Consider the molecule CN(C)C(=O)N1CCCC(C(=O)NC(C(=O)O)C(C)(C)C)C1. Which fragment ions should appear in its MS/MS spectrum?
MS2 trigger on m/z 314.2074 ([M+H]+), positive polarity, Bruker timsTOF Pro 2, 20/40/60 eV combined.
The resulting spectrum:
72.045 67
84.081 144
86.097 318
94.066 49
110.061 53
112.076 116
128.071 116
155.082 65
155.119 54
156.066 47
183.114 999
197.166 151
223.145 214
225.160 22
241.155 753
269.150 157
296.198 37
314.208 899
